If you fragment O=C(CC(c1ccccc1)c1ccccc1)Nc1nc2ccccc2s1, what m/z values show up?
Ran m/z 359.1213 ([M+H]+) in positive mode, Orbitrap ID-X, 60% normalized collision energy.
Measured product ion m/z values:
    124.021 <0.03>
    151.032 <1.00> C7H7N2S+
    152.062 <0.05>
    165.070 <0.06> C13H9+
    167.086 <0.43> C13H11+
